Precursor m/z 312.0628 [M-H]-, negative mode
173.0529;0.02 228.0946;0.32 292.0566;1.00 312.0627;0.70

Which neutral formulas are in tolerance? C13H13F2N3O2S (+1.3 ppm), C11H7N9O3 (+9.2 ppm), C15H12ClN5O (-9.5 ppm); 59 CHNOPSFCl formulas within 10 ppm. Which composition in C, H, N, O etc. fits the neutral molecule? C13H13F2N3O2S. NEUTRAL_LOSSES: FH (hydrogen fluoride) to 292.0566. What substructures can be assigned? sulfonamide, benzene ring, pyrimidine, aryl fluoride. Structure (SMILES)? c1(S(=O)(=O)Nc2cc(CC)nc(C)n2)ccc(F)cc1F. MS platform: Bruker timsTOF Pro 2. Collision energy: 20 eV. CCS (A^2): 167.1.
